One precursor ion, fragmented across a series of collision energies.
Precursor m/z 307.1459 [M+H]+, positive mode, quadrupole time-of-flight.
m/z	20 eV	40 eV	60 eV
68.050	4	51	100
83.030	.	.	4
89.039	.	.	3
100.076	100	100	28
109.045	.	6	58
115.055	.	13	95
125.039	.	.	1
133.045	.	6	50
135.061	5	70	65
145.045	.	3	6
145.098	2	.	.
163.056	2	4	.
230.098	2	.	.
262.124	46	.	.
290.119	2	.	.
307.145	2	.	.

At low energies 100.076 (C5H10NO+) dominates the spectrum; 68.050 (C4H6N+) does so at high energies.
1. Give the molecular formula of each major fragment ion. 262.124 C15H17FNO2+; 135.061 C9H8F+; 133.045 C9H6F+; 115.055 C9H7+; 109.045 C7H6F+; 100.076 C5H10NO+; 68.050 C4H6N+
2. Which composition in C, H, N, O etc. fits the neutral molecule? C16H19FN2O3
3. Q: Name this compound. (2S,4S)-1-[4-(4-fluorophenyl)but-3-enoyl]-4-methoxypyrrolidine-2-carboxamide
4. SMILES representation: C1C(OC)CC(C(N)=O)N1C(=O)CC=Cc1ccc(F)cc1
